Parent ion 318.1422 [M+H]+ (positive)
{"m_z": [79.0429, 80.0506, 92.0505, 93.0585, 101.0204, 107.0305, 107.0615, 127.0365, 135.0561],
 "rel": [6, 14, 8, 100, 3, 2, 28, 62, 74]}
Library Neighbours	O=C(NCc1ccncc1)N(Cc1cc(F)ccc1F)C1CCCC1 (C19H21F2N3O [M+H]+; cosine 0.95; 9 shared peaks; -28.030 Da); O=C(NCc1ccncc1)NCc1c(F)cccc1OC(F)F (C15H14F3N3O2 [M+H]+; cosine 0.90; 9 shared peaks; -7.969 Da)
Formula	C17H17F2N3O
Fragments	135.0561 C7H7N2O+; 127.0365 C7H5F2+
Smiles	O=C(NCc1ccncc1)N(Cc1ccc(F)cc1F)C1CC1
Instrument	Bruker timsTOF Pro 2
Collision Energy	60 eV
Ccs	175.4
